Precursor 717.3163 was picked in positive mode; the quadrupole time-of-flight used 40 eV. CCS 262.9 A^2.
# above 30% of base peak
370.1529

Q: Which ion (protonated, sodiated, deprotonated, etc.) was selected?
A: [2M+Na]+
Q: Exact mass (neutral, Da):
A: 347.1634
Q: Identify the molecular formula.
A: C21H21N3O2
